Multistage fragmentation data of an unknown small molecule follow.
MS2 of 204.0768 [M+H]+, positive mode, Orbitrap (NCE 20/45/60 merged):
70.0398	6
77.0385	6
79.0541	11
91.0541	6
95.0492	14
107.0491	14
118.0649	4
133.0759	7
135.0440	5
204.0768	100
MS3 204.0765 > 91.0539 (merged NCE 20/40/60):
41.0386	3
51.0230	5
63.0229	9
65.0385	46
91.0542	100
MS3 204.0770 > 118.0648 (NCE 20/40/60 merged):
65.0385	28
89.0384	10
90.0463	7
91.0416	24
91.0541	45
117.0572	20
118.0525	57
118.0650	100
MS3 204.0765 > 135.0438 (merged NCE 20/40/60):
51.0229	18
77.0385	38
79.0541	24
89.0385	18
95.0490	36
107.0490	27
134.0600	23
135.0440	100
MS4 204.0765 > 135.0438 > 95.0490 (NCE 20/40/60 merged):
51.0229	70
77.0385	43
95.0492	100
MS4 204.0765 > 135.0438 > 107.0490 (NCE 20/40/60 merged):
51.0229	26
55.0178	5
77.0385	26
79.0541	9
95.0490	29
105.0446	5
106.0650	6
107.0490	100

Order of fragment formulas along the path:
C10H10N3O2+ -(C3H3N3O2)-> C7H7+
C10H10N3O2+ -(C2H3N3)-> C8H7O2+ -(C2O)-> C6H7O+
C10H10N3O2+ -(C2H3N3)-> C8H7O2+ -(CO)-> C7H7O+
Formula	C10H9N3O2
Smiles	Cc1cc(C(=O)O)ccc1-n1cncn1
Name	3-methyl-4-(1H-1,2,4-triazol-1-yl)benzoic acid
